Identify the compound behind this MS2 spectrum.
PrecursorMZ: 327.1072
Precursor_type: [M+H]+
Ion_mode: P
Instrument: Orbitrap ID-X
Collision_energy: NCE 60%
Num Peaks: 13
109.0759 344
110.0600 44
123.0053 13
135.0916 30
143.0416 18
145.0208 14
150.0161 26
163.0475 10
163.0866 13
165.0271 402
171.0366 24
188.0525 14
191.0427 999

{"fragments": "191.0427 C7H6F3N2O+; 165.0271 C5H4F3N2O+; 109.0759 C6H9N2+", "formula": "C14H13F3N4O2", "smiles": "Cc1ccc(NC(=O)C(C)n2nc(C(F)(F)F)ccc2=O)nc1"}
